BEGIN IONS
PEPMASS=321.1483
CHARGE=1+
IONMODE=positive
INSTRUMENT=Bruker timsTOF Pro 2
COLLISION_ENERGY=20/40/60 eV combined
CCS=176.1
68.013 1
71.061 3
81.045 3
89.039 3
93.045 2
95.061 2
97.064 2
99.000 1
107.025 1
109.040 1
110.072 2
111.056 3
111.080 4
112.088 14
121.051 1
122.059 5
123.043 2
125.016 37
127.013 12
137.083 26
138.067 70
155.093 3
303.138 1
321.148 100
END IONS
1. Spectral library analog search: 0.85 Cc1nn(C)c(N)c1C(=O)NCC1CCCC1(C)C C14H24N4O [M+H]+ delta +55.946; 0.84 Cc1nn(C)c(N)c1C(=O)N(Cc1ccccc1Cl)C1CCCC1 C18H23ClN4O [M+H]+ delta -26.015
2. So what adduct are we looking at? [M+H]+
3. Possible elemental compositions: C16H21ClN4O (+2.0 ppm), C19H19F3O (+6.9 ppm), C9H17F5N6O (+8.2 ppm), C13H25ClN4OS (-8.5 ppm); 44 CHNOPSFCl formulas within 10 ppm
4. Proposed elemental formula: C16H21ClN4O
5. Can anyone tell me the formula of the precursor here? C16H22ClN4O+
6. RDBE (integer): 8
7. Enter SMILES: CCC(Cc1ccc(Cl)cc1)NC(=O)c1c(C)nn(C)c1N
